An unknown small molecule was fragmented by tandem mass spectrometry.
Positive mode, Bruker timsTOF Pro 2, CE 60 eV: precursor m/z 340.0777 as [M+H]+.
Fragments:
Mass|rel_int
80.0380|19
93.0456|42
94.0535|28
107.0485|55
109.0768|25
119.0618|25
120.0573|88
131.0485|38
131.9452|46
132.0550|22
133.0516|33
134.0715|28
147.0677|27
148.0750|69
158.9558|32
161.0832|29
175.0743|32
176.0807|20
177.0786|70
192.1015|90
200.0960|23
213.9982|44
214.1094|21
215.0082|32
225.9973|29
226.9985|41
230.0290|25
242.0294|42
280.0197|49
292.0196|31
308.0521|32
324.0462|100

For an [M+H]+ ion, the uncharged species has mass 340.0777 - 1.0073 = 339.0704 Da.
Elemental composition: C13H18BrN5O, +2.8 ppm, RDBE 7.
Peak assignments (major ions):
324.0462 C12H15BrN5O+, loss of CH4
308.0521 C12H15BrN5+, loss of CH4O
292.0196 C11H11BrN5+, loss of C2H8O
280.0197 C10H11BrN5+, loss of C3H8O
230.0290 C8H13BrN3+, loss of C5H6N2O
225.9973 C8H9BrN3+, loss of C5H10N2O
213.9982 C7H9BrN3+, loss of C6H10N2O
94.0535 C5H6N2+, loss of C8H13BrN3O
93.0456 C5H5N2+, loss of C8H14BrN3O
Note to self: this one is Cc1nc(C(C)C)nc(Nc2cnn(CCO)c2)c1Br, C13H18BrN5O.
